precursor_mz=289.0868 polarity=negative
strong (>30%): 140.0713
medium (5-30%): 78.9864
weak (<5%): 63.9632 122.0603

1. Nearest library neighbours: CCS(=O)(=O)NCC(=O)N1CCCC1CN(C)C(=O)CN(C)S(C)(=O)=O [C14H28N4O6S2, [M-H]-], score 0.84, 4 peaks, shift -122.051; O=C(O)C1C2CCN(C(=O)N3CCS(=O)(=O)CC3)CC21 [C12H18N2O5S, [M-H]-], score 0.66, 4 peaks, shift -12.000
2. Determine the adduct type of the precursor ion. [M-H]-
3. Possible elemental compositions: C6H17Cl2FN8 (+1.2 ppm), C11H18N2O5S (+1.5 ppm), C14H17F3OS (-3.9 ppm), C8H17ClF2N4O3 (-5.7 ppm), C9H21ClFN2O3P (-7.4 ppm); 49 CHNOPSFCl formulas within 10 ppm
4. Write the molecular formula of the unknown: C11H18N2O5S
5. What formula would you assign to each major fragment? 140.0713 C7H10NO2-, 78.9864 CH3O2S-, 63.9632 O2S-
6. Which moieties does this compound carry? carboxylic acid; amide; sulfonamide; pyrrolidine
7. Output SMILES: C(=O)(CN(C)S(C)(=O)=O)N1C2CCC1C(C(=O)O)C2
8. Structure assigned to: 7-[2-(N-methylmethanesulfonamido)acetyl]-7-azabicyclo[2.2.1]heptane-2-carboxylic acid
9. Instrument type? Bruker timsTOF Pro 2
10. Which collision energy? 40 eV
11. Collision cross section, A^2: 164.2
